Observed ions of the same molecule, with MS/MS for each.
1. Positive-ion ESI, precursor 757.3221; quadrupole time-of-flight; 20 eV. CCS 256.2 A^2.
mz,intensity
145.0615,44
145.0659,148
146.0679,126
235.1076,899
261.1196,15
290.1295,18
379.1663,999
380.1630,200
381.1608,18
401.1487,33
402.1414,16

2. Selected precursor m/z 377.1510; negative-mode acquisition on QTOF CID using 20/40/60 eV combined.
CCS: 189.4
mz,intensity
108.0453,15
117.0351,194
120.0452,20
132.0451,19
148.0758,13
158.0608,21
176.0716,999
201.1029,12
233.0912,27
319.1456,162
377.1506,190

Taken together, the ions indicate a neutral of 378.1574 from 757.3221 as [2M+H]+, 378.1583 from 377.1510 as [M-H]-.
Question: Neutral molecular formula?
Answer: C22H22N2O4
Question: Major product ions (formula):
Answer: from the [2M+H]+ precursor, 379.1663 C22H23N2O4+; 235.1076 C12H15N2O3+; 145.0659 C10H9O+
Question: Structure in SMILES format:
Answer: O=C(COc1cccc(N2CCCC2=O)c1)NC(C)c1cc2ccccc2o1
